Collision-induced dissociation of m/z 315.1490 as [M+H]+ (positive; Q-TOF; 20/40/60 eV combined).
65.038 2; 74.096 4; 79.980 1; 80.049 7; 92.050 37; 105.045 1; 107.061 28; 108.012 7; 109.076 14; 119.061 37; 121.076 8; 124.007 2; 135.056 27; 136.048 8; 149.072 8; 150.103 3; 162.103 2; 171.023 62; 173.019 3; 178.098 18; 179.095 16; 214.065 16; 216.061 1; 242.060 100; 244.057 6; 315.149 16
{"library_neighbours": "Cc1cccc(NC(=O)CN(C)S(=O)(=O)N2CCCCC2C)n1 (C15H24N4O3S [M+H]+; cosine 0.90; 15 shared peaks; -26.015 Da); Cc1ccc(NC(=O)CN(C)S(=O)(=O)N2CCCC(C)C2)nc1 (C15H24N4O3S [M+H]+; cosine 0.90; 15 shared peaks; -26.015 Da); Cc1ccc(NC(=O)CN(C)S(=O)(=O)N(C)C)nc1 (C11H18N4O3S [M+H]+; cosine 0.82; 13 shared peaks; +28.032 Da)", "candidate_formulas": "C13H22N4O3S (+1.5 ppm), C8H23ClN8OS (+4.2 ppm), C12H27ClN2O3S (-4.4 ppm), C15H23ClN2O3 (+6.4 ppm); 39 CHNOPSFCl formulas within 10 ppm", "formula": "C13H22N4O3S", "groups": "amide; sulfonamide; pyridine", "smiles": "CCN(CC)S(=O)(=O)N(C)CC(=O)Nc1ccc(C)cn1"}
